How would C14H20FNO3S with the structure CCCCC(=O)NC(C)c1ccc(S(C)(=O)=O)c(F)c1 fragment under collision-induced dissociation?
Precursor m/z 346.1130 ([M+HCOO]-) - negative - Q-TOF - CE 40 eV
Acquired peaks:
# SMALL, up to 5%
78.985 [CH3O2S-], 120.045
# MEDIUM, 5 to 30%
89.039, 126.092 [C7H12NO-], 136.056 [C8H7FN-], 153.001 [C7H5O2S-], 221.123, 300.107 [C14H19FNO3S-]
# LARGE, over 30%
173.008 [C7H6FO2S-], 206.099 [C12H13FNO-], 222.093, 270.061 [C12H13FNO3S-], 285.084 [C13H16FNO3S-]
